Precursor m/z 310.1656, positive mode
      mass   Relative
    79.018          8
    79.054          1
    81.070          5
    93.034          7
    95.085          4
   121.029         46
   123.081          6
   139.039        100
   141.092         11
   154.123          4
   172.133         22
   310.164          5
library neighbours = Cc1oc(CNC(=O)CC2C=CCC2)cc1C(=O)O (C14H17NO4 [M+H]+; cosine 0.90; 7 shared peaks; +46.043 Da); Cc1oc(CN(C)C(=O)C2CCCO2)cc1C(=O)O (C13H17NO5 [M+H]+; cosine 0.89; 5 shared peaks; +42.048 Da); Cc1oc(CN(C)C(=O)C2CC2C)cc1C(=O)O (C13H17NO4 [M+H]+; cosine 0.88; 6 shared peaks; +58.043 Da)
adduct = [M+H]+
candidate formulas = C12H19F4N5 (+2.2 ppm), C16H23NO5 (+2.3 ppm), C11H24ClN5O3 (+5.0 ppm), C15H24N3O2P (-7.4 ppm), C11H21F2N5O3 (-9.5 ppm); 19 CHNOPSFCl formulas within 10 ppm
formula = C16H23NO5
fragments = 172.133 C9H18NO2+; 141.092 C8H13O2+; 139.039 C7H7O3+; 121.029 C7H5O2+; 79.018 C5H3O+
smiles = Cc1oc(CN(C)C(=O)CCC2CCC(C)O2)cc1C(=O)O
name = 2-methyl-5-{[N-methyl-3-(5-methyloxolan-2-yl)propanamido]methyl}furan-3-carboxylic acid
instrument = Bruker timsTOF Pro 2
collision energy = stepped 20/40/60 eV
ccs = 176.9
